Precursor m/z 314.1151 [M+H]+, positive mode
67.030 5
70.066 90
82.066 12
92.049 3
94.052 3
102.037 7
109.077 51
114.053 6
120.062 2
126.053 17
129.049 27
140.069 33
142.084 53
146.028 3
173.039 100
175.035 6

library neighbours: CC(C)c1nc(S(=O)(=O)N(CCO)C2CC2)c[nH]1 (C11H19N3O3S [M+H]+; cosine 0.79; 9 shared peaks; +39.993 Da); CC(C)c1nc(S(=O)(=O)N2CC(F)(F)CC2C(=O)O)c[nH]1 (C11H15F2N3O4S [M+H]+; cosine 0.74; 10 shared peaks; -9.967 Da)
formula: C11H18F3N3O2S
fragments: 173.039 C6H9N2O2S+; 142.084 C5H11F3N+; 70.066 C4H8N+
smiles: CCN(CCC(F)(F)F)S(=O)(=O)c1c[nH]c(C(C)C)n1
name: N-ethyl-2-(propan-2-yl)-N-(3,3,3-trifluoropropyl)-1H-imidazole-4-sulfonamide
instrument: Bruker timsTOF Pro 2
collision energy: 40 eV
ccs: 162.3
